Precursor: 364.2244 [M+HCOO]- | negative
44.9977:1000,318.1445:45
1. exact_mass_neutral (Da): 319.2260
2. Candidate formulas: C18H29N3O2 (+0.7 ppm), C11H29N9S (-1.5 ppm), C13H30ClN7 (+3.4 ppm), C16H34NO3P (-4.5 ppm); 5 CHNOPSFCl formulas within 5 ppm
3. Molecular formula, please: C18H29N3O2
4. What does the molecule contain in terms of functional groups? urea
5. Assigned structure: CCCc1nc(C)c(CNC(=O)NC2CC2C2CCCCC2)o1
6. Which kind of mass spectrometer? Orbitrap ID-X
7. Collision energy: NCE 20
